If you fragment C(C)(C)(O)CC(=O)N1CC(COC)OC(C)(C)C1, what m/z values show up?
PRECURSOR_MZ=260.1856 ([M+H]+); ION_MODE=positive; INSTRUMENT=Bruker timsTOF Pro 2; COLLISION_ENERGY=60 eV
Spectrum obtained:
- {77.0396, 43}
- {80.0506, 68}
- {82.0652, 54}
- {83.0498, 24}
- {83.0734, 30}
- {84.0815, 100}
- {94.0657, 69}
- {121.0513, 38}
Collision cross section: 161.8
